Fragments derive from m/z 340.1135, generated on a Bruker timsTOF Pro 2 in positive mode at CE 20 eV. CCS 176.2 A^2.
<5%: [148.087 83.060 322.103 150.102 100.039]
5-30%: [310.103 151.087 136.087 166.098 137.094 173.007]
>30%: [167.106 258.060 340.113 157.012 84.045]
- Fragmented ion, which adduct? [M+H]+
- MolecularFormula: C15H18FN3O3S
- Structure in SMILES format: Cc1ccc(S(=O)(=O)NC2CCOC2c2cnn(C)c2)c(F)c1
